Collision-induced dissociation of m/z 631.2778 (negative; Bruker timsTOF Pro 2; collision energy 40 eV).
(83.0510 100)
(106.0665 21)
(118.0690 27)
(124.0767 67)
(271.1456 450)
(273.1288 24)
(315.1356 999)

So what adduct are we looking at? [2M-H]-. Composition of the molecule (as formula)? C17H20N2O4. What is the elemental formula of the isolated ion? C34H39N4O8-. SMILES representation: N(Cc1ccc(C(=O)O)c(C)c1)C(=O)C(C)c1c(C)noc1C.
